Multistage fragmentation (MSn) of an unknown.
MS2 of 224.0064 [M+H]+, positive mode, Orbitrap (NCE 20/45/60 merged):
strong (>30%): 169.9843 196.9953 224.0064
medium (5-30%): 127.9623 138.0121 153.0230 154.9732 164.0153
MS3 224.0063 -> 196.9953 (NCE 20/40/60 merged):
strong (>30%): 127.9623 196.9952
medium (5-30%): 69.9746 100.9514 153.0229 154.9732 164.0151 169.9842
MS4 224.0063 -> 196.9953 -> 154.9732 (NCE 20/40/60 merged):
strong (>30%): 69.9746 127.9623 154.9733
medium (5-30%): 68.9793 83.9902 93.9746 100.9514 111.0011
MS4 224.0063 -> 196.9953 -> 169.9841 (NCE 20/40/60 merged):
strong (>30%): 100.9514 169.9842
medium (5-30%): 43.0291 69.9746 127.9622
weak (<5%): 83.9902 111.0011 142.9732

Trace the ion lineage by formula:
C7H6N5S2+ -(CHN)-> C6H5N4S2+ -(CH2N2)-> C5H3N2S2+
C7H6N5S2+ -(CHN)-> C6H5N4S2+ -(CHN)-> C5H4N3S2+
Formula	C7H5N5S2
Smiles	N#CSc1cc(SC#N)c(N)nc1N
